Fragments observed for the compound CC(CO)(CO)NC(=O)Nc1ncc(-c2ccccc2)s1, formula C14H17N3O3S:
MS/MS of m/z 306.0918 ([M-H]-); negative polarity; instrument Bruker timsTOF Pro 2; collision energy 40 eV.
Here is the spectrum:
100.040 [37], 130.052 [7], 175.033 [100], 175.040 [16]
